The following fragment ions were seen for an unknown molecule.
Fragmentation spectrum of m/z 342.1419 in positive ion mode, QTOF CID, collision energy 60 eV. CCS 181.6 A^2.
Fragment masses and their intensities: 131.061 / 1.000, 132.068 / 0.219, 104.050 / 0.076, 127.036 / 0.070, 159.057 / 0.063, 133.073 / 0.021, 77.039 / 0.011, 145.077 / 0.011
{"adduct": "[M+H]+", "fragments": "159.057 C9H7N2O+, 127.036 C7H5F2+", "formula": "C19H17F2N3O", "groups": "amide, benzene ring, pyridine, aryl fluoride", "name": "N-cyclopropyl-N-[(2,6-difluorophenyl)methyl]-2-{1H-pyrrolo[2,3-b]pyridin-3-yl}acetamide", "smiles": "O=C(Cc1c[nH]c2ncccc12)N(Cc1c(F)cccc1F)C1CC1"}
